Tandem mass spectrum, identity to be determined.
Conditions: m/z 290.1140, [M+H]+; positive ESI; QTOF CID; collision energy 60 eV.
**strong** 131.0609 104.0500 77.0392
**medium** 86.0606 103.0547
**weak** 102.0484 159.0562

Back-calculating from [M+H]+, 290.1140 - 1.0073 yields a neutral mass of 289.1067 Da.
Accurate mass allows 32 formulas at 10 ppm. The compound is C14H15N3O4 (+1.6 ppm, 9 rings plus double bonds).
The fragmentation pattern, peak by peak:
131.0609 C8H7N2+, loss of C6H9NO4
86.0606 C4H8NO+, loss of C10H8N2O3
77.0392 C6H5+, loss of C8H11N3O4; phenyl
Portions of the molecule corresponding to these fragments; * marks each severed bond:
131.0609 *Cc1n[nH]c2ccccc12
86.0606 *C1CN(*)CCO1
Our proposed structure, c1(CC(=O)N2CCOC(C(=O)O)C2)n[nH]c2ccccc12, matches the formula C14H15N3O4.
